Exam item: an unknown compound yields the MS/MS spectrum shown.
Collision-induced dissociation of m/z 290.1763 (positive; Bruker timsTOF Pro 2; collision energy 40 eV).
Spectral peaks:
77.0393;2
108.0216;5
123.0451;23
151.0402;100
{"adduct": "[M+H-CH3OH]+", "formula": "C18H27NO4", "smiles": "COc1cc(C(=O)NCC(C)(OC)C2CC2)ccc1OC(C)C", "name": "N-(2-cyclopropyl-2-methoxypropyl)-3-methoxy-4-(propan-2-yloxy)benzamide"}
